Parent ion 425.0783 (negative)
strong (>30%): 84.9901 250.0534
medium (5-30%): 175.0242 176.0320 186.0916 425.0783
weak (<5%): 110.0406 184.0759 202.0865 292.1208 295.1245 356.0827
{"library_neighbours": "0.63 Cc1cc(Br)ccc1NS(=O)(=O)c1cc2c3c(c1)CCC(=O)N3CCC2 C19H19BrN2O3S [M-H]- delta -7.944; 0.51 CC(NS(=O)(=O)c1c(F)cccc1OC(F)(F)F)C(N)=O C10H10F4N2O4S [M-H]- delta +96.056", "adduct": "[M-H]-", "formula": "C19H17F3N2O4S", "fragments": "356.0827 C18H16N2O4S-; 250.0534 C12H12NO3S-; 186.0916 C12H12NO-; 184.0759 C12H10NO-; 84.9901 CF3O-", "smiles": "O=C1CCc2cc(S(=O)(=O)Nc3ccc(OC(F)(F)F)cc3)cc3c2N1CCC3", "instrument": "Orbitrap ID-X", "collision_energy": "60% (normalized)"}
